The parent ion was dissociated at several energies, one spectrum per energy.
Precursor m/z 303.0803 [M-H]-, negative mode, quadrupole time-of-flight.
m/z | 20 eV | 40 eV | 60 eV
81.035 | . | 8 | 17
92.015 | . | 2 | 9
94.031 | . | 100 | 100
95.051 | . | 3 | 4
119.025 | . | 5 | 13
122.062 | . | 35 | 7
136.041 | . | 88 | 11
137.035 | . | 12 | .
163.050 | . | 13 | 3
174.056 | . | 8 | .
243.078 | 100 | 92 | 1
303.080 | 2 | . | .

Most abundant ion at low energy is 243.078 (C13H11N2O3-); at high energy it is 94.031 (C5H4NO-).
Q: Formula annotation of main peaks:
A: 243.078 C13H11N2O3-, 163.050 C8H7N2O2-, 137.035 C6H5N2O2-, 136.041 C7H6NO2-, 122.062 C7H8NO-, 119.025 C6H3N2O-, 94.031 C5H4NO-, 81.035 C5H5O-
Q: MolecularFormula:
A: C15H16N2O3S
Q: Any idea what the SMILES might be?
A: n1cccc(C(=O)N2CCSCC2c2ccc(C)o2)c1O
